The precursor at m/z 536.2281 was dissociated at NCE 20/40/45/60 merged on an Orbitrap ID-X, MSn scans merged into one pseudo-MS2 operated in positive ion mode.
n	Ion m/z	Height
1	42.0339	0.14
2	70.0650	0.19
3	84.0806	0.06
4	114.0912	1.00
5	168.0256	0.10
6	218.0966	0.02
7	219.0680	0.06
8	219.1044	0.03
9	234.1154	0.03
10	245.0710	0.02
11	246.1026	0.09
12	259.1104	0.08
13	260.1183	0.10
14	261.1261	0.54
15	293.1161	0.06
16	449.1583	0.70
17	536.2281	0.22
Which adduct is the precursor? [M+H]+. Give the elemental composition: C29H28F3N5O2. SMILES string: Cc1ccc(C(=O)Nc2cccc(C(F)(F)F)c2)cc1-c1ccc2nc(NCCN3CCOCC3)ncc2c1. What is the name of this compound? AMG-47a.
